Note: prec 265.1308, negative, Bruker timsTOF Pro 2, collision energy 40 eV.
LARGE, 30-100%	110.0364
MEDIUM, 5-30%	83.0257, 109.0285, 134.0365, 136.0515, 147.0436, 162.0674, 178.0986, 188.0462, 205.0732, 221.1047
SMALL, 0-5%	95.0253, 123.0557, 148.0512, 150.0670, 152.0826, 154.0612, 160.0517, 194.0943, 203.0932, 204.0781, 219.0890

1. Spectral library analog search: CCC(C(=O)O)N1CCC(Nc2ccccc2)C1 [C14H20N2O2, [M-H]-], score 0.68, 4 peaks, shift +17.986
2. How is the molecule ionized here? [M-H]-
3. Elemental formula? C12H18N4O3
4. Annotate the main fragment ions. 221.1047 C10H13N4O2-; 205.0732 C9H9N4O2-; 188.0462 C9H6N3O2-; 178.0986 C9H12N3O-; 162.0674 C8H8N3O-; 136.0515 C6H6N3O-; 134.0365 C6H4N3O-; 110.0364 C4H4N3O-
5. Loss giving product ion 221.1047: C2H4O
6. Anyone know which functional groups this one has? lactam; alcohol
7. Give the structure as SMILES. C(CO)Oc1cncc(NC2CCC(=O)NC2C)n1
